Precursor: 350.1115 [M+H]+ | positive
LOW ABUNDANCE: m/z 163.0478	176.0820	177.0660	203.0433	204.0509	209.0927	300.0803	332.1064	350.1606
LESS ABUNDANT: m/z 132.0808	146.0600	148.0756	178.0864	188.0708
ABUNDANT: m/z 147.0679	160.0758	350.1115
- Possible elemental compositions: C12H26ClFNO3PS (-0.4 ppm), C17H14F3N3O2 (+1.2 ppm), C9H21FN3O8P (-2.3 ppm); 46 CHNOPSFCl formulas within 5 ppm
- Provide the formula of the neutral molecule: C17H14F3N3O2
- Give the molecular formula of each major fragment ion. 160.0758 C10H10NO+, 147.0679 C9H9NO+, 146.0600 C9H8NO+
- Putative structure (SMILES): Cn1ccc2c(OCC(=O)Nc3ccc(C(F)(F)F)nc3)cccc21
- Name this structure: EiM08-38345
- Which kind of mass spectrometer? Orbitrap ID-X
- Energy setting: NCE 20
